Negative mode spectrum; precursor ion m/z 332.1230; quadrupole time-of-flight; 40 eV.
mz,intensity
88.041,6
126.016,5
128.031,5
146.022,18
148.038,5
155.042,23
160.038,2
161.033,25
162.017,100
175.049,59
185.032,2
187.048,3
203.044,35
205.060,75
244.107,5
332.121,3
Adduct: [M-H]-
Neutral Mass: 333.1300
Fragments: 205.060 C8H8F3N2O-; 203.044 C8H6F3N2O-; 175.049 C7H6F3N2-
Formula: C14H18F3N3O3
Groups: carboxylic acid, tertiary amine, aniline nitrogen, pyridine, morpholine, trifluoromethyl
Smiles: CN(CC(=O)O)CC1CN(c2cccc(C(F)(F)F)n2)CCO1
